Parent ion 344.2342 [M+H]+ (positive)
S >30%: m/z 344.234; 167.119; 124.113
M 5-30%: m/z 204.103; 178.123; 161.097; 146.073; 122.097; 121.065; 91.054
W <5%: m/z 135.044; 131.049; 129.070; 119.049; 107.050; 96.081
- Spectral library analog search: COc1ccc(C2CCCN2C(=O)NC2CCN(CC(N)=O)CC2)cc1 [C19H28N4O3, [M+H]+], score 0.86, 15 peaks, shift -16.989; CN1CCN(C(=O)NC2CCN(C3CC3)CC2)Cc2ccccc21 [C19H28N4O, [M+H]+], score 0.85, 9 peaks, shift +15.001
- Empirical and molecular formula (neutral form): C20H29N3O2
- Which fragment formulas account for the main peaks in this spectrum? 178.123 C11H16NO+; 167.119 C9H15N2O+; 161.097 C11H13O+; 124.113 C8H14N+; 91.054 C7H7+
- Compound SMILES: COc1ccc(C2CCN(C(=O)NC3CCN(C4CC4)CC3)C2)cc1
- Which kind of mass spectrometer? Bruker timsTOF Pro 2
- Collision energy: 20/40/60 eV combined
- Collision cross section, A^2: 191.8
